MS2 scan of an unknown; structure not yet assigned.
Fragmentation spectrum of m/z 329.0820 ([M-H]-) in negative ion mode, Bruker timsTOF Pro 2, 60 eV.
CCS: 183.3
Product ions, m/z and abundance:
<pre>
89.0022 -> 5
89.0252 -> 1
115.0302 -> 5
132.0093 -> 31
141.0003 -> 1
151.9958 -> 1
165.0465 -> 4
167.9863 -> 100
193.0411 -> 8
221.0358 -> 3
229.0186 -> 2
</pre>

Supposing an [M-H]- ion, M works out to 329.0820 + 1.0073 = 330.0893 Da.
The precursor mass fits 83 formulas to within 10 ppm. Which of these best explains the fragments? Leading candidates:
C11H12F2N6O4 +1.4 ppm, 100%
C14H14N6O2S -1.9 ppm, 99%
C16H15ClN4O2 +2.8 ppm, 99%
C15H15N4O3P +3.3 ppm, 100%
Fragment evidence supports C16H15ClN4O2 and C11H12F2N6O4 equally; accepted formula C16H15ClN4O2 at +2.8 ppm with RDBE 11.
Diagnostic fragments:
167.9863 C7H3ClNO2-, loss of C9H11N3
132.0093 C7H2NO2-, loss of C9H12ClN3
115.0302 C7H3N2-, loss of C9H11ClN2O2
89.0022 C6HO-, loss of C10H13ClN4O
Structural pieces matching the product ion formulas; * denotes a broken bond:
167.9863 *Oc1ccc(NC(*)=O)cc1Cl
In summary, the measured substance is CCn1nnc2cc(C(=O)Nc3ccc(OC)c(Cl)c3)ccc21, of composition C16H15ClN4O2.
